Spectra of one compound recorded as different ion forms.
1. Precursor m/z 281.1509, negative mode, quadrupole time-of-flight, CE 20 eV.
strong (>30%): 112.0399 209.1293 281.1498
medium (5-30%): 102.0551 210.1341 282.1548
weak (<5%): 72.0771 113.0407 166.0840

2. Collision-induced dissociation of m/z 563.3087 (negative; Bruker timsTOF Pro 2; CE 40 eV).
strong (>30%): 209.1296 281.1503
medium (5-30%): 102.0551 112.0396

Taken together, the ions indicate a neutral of 282.1582 from 281.1509 as [M-H]-; 282.1580 from 563.3087 as [2M-H]-.
Formula: C14H22N2O4
Fragments: from the [2M-H]- precursor, 281.1503 C14H21N2O4-, 209.1296 C11H17N2O2-, 112.0396 C5H6NO2-, 102.0551 C4H8NO2-
Smiles: CN(CCC(=O)O)C(=O)C1CC(=O)N(C2CCCC2)C1
